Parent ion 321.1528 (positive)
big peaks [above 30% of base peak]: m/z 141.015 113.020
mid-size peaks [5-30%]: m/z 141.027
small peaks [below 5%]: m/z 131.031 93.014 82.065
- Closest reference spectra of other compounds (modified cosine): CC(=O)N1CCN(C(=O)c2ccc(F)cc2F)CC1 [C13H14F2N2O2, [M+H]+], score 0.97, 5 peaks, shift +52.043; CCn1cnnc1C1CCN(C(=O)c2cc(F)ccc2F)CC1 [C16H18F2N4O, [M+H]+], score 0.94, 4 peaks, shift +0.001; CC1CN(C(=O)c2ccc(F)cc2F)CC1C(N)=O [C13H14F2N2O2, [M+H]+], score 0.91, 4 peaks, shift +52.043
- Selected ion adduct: [M+H]+
- Which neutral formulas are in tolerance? C16H18F2N4O (+2.0 ppm), C8H22F2N6O3S (+4.1 ppm), C16H21FN4S (-4.9 ppm); 36 CHNOPSFCl formulas within 10 ppm
- Composition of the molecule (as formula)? C16H18F2N4O
- Identify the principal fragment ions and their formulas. 141.015 C7H3F2O+, 113.020 C6H3F2+
- Proposed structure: CCn1cnnc1C1CCN(C(=O)c2ccc(F)c(F)c2)CC1
- Instrument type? Bruker timsTOF Pro 2
- Collision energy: 60 eV
- Collision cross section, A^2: 172.4
